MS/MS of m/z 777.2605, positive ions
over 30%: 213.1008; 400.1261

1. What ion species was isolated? [2M+Na]+
2. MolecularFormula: C19H18F3N3O2
3. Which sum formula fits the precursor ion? C38H36F6N6NaO4+
4. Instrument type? Bruker timsTOF Pro 2
5. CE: 60 eV
6. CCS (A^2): 250.5
